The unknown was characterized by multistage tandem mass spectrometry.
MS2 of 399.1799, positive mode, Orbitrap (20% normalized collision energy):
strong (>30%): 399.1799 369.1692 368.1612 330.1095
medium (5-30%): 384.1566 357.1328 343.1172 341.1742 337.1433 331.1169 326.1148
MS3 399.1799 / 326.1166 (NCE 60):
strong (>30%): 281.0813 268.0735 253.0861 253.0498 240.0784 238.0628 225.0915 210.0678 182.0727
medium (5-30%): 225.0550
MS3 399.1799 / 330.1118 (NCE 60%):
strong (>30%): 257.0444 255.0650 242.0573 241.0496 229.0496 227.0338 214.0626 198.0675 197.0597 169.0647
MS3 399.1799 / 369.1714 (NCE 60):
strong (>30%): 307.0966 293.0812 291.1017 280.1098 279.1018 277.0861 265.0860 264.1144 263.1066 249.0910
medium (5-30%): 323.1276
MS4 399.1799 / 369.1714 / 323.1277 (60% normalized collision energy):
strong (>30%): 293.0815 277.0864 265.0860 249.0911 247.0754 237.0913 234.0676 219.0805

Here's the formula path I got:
C23H27O6+, minus C4H9O gives C19H18O5+
C23H27O6+, minus C5H9 gives C18H18O6+
C23H27O6+, minus CH2O gives C22H25O5+, minus C2H6O gives C20H19O4+
Which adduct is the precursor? [M+H-H2O]+
Provide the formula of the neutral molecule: C23H28O7
Any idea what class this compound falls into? Tannins
Predicted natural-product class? Shikimates and Phenylpropanoids > Lignans > Dibenzocyclooctadienes lignans
Top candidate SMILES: COc1cc2c(c(OC)c1OC)-c1c(cc3c(c1OC)OCO3)CC(C)C(C)C2O
What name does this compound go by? Gomisin O
